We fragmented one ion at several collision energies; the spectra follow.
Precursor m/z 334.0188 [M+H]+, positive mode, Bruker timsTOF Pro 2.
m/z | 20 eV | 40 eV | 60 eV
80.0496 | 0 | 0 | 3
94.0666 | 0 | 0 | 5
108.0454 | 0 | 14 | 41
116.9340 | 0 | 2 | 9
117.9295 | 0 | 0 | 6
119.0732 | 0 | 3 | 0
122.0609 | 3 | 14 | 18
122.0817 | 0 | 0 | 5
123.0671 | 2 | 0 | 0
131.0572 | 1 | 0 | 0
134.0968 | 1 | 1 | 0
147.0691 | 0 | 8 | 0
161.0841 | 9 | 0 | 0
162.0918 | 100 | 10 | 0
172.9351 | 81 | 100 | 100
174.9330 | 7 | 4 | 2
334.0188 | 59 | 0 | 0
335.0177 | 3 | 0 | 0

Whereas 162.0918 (C10H12NO+) is the most intense fragment under gentle conditions, 172.9351 (C4H2BrN2O+) prevails under harsh ones.
Fragments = 172.9351 C4H2BrN2O+, 162.0918 C10H12NO+, 122.0609 C7H8NO+
Formula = C14H12BrN3O2
Smiles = C#CCOc1ccc(N(C)C(=O)c2[nH]ncc2Br)cc1
